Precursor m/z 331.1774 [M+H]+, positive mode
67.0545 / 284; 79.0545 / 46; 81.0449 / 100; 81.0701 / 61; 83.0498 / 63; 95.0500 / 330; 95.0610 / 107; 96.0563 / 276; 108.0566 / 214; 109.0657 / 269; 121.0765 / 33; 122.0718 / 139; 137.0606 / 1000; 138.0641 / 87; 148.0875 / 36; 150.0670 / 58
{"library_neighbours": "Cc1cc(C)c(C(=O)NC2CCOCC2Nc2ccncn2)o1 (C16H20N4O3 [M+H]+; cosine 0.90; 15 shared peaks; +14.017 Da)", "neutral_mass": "330.1692", "candidate_formulas": "C11H28Cl2N6O (-0.1 ppm), C9H24ClFN8O2 (+2.0 ppm), C17H22N4O3 (+2.8 ppm), C13H26F3N2O2P (+5.2 ppm), C10H27FN6OS2 (+8.9 ppm); 37 CHNOPSFCl formulas within 10 ppm", "formula": "C17H22N4O3", "fragments": "137.0606 C8H9O2+, 122.0718 C6H8N3+, 109.0657 C7H9O+, 108.0566 C5H6N3+, 96.0563 C4H6N3+, 95.0610 C5H7N2+, 95.0500 C6H7O+, 67.0545 C5H7+", "smiles": "Cc1oc(C)c(C(=O)NC2CCOCC2Nc2ccncn2)c1C", "instrument": "Bruker timsTOF Pro 2", "collision_energy": "60 eV", "ccs": "184.8"}
